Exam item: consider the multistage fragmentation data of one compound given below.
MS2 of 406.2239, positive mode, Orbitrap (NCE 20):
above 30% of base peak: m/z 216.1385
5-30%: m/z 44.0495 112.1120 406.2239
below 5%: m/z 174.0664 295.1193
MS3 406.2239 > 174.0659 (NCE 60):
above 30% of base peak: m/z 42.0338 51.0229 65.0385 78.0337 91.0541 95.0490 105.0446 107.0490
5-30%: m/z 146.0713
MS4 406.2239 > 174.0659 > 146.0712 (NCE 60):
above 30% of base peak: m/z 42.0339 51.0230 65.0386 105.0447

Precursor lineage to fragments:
C23H28N5O2+ -(C14H20N2O)-> C9H8N3O+ -(CO)-> C8H8N3+
Precursor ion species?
[M+H]+
Formula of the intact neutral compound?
C23H27N5O2
What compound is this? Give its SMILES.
Cc1cc(C(=O)NC2CC3(CCN(C)CC3)Oc3ccccc32)c2c(C)[nH]nc2n1
